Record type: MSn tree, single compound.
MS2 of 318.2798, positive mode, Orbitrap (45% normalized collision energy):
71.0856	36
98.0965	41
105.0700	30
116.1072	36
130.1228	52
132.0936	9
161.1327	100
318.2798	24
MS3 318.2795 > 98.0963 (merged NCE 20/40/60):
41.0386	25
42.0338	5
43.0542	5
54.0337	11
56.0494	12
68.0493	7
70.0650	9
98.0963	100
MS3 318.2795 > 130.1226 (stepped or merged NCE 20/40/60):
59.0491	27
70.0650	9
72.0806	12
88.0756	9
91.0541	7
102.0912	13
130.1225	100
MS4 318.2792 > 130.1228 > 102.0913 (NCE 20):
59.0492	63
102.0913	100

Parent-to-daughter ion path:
C21H36NO+ -(C15H24O)-> C6H12N+
C21H36NO+ -(C14H20)-> C7H16NO+ -(C2H4)-> C5H12NO+
By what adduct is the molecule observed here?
[M+H]+
Elemental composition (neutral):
C21H35NO
Candidate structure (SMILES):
CCC(C)(C)c1ccc(CC(C)CN2CC(C)OC(C)C2)cc1
Name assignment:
Amorolfine
